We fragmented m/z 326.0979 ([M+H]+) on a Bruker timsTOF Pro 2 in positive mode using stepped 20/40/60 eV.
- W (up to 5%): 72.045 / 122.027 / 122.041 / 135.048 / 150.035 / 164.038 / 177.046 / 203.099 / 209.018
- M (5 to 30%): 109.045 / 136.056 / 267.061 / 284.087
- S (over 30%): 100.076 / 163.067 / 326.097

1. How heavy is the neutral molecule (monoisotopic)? 325.0896
2. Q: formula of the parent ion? C14H17FN3O3S+
3. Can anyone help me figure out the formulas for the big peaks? 284.087 C12H15FN3O2S+; 267.061 C12H12FN2O2S+; 163.067 C9H8FN2+; 122.027 C3H8NO2S+; 109.045 C7H6F+; 100.076 C5H10NO+
4. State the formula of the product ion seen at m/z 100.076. C5H10NO+
5. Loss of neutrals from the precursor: C2H2O (ketene) to 284.087
6. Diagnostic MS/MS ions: 109.045 = fluorobenzyl
7. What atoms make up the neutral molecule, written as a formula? C14H16FN3O3S
8. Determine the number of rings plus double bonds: 8
9. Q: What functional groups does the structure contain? amide; sulfone; benzene ring; imidazole; aryl fluoride
10. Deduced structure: CC(=O)NCCCS(=O)(=O)c1nccn1-c1cccc(F)c1
